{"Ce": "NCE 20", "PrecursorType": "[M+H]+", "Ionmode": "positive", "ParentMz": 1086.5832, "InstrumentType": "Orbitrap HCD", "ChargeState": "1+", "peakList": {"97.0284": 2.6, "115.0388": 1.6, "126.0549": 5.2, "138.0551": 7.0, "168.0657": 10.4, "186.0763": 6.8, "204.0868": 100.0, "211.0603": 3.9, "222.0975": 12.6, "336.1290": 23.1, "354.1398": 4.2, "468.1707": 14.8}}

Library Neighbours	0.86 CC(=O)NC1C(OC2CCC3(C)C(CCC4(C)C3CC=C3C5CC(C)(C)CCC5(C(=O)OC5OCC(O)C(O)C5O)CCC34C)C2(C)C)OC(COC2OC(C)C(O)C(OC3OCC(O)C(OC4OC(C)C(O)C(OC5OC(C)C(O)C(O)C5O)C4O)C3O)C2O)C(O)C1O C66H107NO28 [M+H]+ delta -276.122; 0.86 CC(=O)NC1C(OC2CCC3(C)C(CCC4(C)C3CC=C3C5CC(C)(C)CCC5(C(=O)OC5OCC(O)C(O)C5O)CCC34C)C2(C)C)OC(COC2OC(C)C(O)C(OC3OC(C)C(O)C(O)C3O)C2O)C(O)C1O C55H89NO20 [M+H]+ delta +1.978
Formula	C54H87NO21
Fragments	468.1707 C18H30NO13+, 204.0868 C8H14NO5+
Diagnostic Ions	204.0868 = HexNAc oxonium
Smiles	OC1COC(OC2C(OCC3OC(OC4CCC5(C)C(CCC6(C)C5CC=C5C7CC(C)(C)CCC7(C(=O)OC7OC(CO)C(O)C(O)C7O)CCC56C)C4(C)C)C(NC(C)=O)C(O)C3O)OCC(O)C2O)C(O)C1O
